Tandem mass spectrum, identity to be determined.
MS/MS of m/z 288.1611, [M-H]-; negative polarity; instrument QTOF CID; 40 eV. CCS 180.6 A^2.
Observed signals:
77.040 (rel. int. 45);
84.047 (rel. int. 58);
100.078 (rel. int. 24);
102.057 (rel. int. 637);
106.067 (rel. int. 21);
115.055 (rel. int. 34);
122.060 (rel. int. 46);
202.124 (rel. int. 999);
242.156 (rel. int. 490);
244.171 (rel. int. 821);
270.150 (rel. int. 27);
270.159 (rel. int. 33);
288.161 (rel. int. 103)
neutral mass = 289.1678
neutral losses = CO2 (carbon dioxide) to 244.171; CH2O2 (formic acid (or H2O + CO)) to 242.156
formula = C17H23NO3
rdbe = 7
smiles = O=C(O)CCCNC(=O)C1CCC(c2ccccc2)CC1
